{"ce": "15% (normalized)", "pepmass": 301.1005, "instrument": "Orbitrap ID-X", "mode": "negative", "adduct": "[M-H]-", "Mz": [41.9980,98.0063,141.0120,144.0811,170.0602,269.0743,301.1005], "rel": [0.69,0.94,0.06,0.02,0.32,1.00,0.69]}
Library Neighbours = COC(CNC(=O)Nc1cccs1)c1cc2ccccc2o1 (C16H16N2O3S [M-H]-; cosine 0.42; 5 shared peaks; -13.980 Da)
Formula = C16H18N2O2S
Fragments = 269.0743 C15H13N2OS-, 170.0602 C11H8NO-, 141.0120 C5H5N2OS-, 98.0063 C4H4NS-, 41.9980 CNO-
Neutral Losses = CH4O (methanol) to 269.0743
Smiles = COC1(CNC(=O)Nc2cccs2)Cc2ccccc2C1
